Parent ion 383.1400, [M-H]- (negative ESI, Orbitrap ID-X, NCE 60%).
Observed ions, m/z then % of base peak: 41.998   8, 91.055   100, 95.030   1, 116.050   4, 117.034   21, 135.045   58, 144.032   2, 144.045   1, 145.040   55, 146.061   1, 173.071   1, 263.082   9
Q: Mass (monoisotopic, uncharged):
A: 384.1485
Q: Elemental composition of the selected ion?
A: C21H20FN2O4-
Q: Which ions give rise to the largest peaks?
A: 135.045 C8H7O2-, 117.034 C8H5O-, 116.050 C8H6N-, 91.055 C7H7-, 41.998 CNO-
Q: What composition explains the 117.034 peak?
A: C8H5O-
Q: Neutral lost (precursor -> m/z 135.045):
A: C13H13FN2O2
Q: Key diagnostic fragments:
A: 41.998 = cyanate
Q: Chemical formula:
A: C21H21FN2O4
Q: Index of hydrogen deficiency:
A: 12
Q: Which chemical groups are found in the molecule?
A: carboxylic acid; amide; benzene ring; piperidine; aryl fluoride
Q: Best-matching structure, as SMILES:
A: O=C(Cc1cccc(C(=O)O)c1)NC1CCN(C(=O)c2ccccc2F)CC1
